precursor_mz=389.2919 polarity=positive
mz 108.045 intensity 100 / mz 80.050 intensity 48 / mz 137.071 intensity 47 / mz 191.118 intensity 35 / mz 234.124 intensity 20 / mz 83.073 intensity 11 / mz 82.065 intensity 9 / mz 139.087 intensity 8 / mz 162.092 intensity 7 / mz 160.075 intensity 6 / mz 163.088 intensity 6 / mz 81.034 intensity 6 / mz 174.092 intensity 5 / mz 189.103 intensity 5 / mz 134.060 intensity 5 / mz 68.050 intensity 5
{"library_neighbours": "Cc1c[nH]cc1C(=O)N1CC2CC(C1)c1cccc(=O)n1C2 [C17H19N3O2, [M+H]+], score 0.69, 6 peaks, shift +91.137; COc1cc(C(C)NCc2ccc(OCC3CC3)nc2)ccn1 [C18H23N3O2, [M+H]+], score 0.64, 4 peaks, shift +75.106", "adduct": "[M+H]+", "neutral_mass": "388.2838", "candidate_formulas": "C15H36N10S (+0.3 ppm), C22H36N4O2 (+2.1 ppm), C19H37F5N2 (-7.9 ppm); 18 CHNOPSFCl formulas within 10 ppm", "formula": "C22H36N4O2", "fragments": "234.124 C12H16N3O2+, 191.118 C11H15N2O+, 139.087 C7H11N2O+, 137.071 C7H9N2O+, 108.045 C6H6NO+, 83.073 C5H9N+, 82.065 C5H8N+, 80.050 C5H6N+", "groups": "tertiary amine, urea, pyridine, piperidine", "smiles": "CC(C)(C)Oc1cccc(CN2CCC(NC(=O)NC3CCCCC3)CC2)n1", "instrument": "Bruker timsTOF Pro 2", "collision_energy": "60 eV", "ccs": "202.3"}
